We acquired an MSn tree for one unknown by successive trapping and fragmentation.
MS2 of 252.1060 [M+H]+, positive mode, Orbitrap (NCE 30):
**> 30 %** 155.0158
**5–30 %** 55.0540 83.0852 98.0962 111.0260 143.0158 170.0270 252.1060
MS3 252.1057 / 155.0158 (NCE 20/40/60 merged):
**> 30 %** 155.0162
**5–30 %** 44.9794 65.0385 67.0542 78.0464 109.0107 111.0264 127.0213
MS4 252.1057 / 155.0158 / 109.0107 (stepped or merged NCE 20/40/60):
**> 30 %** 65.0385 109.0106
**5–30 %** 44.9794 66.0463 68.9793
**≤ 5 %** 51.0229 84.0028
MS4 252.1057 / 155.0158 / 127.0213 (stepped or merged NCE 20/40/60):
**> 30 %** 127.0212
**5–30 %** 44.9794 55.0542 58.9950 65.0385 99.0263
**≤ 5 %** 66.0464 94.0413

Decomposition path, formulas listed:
C13H18NO2S+, minus C6H11N gives C7H7O2S+, minus CH2O2 gives C6H5S+
C13H18NO2S+, minus C6H11N gives C7H7O2S+, minus CO gives C6H7OS+
1. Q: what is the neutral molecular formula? C13H17NO2S
2. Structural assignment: O=C(O)c1cc2c(s1)CN(C1CCCCC1)C2
3. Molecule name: 5-cyclohexyl-5,6-dihydro-4H-thieno[2,3-c]pyrrole-2-carboxylic acid
